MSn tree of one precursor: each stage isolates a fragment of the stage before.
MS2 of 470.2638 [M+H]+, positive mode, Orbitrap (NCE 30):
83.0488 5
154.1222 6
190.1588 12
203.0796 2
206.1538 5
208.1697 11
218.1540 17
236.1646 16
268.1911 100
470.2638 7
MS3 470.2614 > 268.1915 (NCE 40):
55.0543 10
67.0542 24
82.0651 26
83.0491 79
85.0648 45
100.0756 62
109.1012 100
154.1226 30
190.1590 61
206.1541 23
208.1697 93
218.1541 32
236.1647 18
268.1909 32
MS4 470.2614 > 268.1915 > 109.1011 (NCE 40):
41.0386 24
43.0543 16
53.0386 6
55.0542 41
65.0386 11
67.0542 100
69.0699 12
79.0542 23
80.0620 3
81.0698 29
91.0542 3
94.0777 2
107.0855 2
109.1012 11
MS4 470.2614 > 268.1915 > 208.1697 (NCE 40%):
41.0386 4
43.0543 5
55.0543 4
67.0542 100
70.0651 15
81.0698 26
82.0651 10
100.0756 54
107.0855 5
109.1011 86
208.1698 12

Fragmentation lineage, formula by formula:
C24H35F3N3O3+ -(C9H9F3N2)-> C15H26NO3+ -(C7H13NO3)-> C8H13+
C24H35F3N3O3+ -(C9H9F3N2)-> C15H26NO3+ -(C2H4O2)-> C13H22NO+
Proposed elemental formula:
C24H34F3N3O3
Assign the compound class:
Carboxylic acids and derivatives / Amino acids, peptides, and analogues
SMILES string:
COC1COCCC1NC1CCC(C(=O)N2CCc3ncc(C(F)(F)F)cc3C2)(C(C)C)C1
